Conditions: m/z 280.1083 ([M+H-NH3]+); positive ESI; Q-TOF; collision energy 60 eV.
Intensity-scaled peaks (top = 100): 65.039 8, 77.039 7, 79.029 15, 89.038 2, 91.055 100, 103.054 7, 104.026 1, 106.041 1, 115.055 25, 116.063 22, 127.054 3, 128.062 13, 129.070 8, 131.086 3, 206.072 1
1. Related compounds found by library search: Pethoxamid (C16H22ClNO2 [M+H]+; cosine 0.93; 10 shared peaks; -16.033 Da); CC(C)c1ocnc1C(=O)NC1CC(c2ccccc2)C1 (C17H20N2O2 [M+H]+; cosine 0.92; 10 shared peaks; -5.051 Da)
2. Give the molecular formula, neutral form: C16H16N4O2
3. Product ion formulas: 129.070 C10H9+; 128.062 C10H8+; 116.063 C9H8+; 115.055 C9H7+; 103.054 C8H7+; 91.055 C7H7+; 79.029 C4H3N2+; 77.039 C6H5+
4. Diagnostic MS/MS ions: 91.055 = benzyl/tropylium; 77.039 = phenyl
5. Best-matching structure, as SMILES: C1CC(c2ccccc2)CN1C(=O)c1nccnc1C(N)=O
